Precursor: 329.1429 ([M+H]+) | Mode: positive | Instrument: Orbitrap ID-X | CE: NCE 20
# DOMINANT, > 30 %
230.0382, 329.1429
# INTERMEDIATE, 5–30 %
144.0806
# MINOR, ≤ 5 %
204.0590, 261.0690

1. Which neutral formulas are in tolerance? C17H20N4OS (-0.5 ppm), C15H22FN2O3P (+1.3 ppm), C12H24O10 (-4.0 ppm), C14H27ClFO3P (-4.3 ppm); 24 CHNOPSFCl formulas within 5 ppm
2. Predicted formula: C17H20N4OS
3. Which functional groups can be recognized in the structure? amide, thioether, pyridine
4. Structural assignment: O=C(CSc1ccc(-c2ccncc2)nn1)NC1CCCCC1
